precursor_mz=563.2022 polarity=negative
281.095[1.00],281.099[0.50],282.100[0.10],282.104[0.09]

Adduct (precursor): [2M-H]-
Formula: C13H18N2O3S
PRECURSOR_FORMULA: C26H35N4O6S2-
Note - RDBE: 6
MS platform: Bruker timsTOF Pro 2
CE: 20 eV
CCS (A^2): 233.0
